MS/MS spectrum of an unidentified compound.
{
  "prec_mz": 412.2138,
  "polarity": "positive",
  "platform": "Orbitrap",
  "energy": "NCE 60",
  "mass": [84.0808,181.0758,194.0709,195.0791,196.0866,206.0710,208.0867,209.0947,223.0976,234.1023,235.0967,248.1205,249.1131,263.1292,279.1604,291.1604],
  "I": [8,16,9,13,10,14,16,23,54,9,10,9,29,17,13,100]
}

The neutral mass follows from [M+H]+ as 412.2138 - 1.0073 = 411.2065 Da.
My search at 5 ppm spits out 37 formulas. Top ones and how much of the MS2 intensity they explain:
C22H26FN5O2 -1.3 ppm, 100%
C25H25N5O +1.5 ppm, 100%
C17H26F5N5O +1.9 ppm, 82%
Coverage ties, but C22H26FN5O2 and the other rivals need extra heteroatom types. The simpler C25H25N5O is right (+1.5 ppm; RDBE 16).
Fragment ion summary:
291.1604 C18H19N4+, loss of C7H7NO
263.1292 C16H15N4+, loss of C9H11NO
249.1131 C15H13N4+, loss of C10H13NO
223.0976 C13H11N4+, loss of C12H15NO
209.0947 C13H11N3+, loss of C12H15N2O
Which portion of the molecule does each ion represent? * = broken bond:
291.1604 *Cn1cc(-c2ccccc2)c2ncnc(N3CCCCC3)c21
209.0947 *Cn1cc(-c2ccccc2)c2ncnc(*)c21
Taken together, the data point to N-PHENYL-2-[7-PHENYL-4-(PIPERIDIN-1-YL)-5H-PYRROLO[3,2-D]PYRIMIDIN-5-YL]ACETAMIDE (C25H25N5O; O=C(Cn1cc(-c2ccccc2)c2ncnc(N3CCCCC3)c21)Nc1ccccc1).
